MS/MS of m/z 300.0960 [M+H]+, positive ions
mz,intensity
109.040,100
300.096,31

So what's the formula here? C13H12F3N3O2. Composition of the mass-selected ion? C13H13F3N3O2+. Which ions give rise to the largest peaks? 109.040 C5H5N2O+. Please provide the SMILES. Cn1cc(C(=O)Nc2ccc(F)cc2OCC(F)F)cn1. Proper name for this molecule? N-[2-(2,2-difluoroethoxy)-4-fluorophenyl]-1-methyl-1H-pyrazole-4-carboxamide. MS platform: Bruker timsTOF Pro 2. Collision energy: 20 eV. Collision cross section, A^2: 160.3.
